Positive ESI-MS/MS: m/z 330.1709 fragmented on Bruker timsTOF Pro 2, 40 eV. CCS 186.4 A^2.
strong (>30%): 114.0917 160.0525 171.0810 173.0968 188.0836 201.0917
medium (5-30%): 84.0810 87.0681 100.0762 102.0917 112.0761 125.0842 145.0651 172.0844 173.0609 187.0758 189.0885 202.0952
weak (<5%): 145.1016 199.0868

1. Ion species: [M+H]+
2. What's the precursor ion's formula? C19H24NO4+
3. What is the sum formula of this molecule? C19H23NO4
4. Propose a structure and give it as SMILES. O=C(COc1ccc2oc3c(c2c1)CCCC3)N1CCCC1CO
